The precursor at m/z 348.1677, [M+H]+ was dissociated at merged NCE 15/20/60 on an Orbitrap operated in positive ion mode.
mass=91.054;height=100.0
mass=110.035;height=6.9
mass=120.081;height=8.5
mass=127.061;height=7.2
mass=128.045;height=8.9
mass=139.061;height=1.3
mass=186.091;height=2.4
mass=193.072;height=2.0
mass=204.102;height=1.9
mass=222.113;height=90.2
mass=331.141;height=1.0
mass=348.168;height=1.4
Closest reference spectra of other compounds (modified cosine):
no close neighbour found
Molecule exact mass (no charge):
347.1594
Which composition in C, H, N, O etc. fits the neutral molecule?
C16H21N5O4
Diagnostic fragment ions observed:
91.054 = benzyl/tropylium
Canonical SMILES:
NC(=O)c1ncn(C2OC(CNCc3ccccc3)C(O)C2O)c1N
